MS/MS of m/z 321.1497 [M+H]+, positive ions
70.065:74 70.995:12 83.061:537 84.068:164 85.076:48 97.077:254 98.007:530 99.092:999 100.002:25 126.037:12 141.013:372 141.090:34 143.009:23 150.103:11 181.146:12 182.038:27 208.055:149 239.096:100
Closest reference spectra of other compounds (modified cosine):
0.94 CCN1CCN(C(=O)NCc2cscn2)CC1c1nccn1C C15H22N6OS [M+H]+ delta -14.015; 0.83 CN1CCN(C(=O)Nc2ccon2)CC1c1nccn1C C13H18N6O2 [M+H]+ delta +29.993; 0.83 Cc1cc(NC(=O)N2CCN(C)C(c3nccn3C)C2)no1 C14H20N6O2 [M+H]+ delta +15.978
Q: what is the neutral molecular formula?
C14H20N6OS
Main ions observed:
99.092 C5H11N2+, 98.007 C4H4NS+, 83.061 C4H7N2+
Hydrogen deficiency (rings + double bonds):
8
Please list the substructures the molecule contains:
tertiary amine, urea, piperazine, imidazole, thiazole
Proposed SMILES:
C1CN(C)C(c2nccn2C)CN1C(=O)NCc1cscn1
Which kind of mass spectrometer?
Bruker timsTOF Pro 2
Which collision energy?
40 eV
CCS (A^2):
171.0
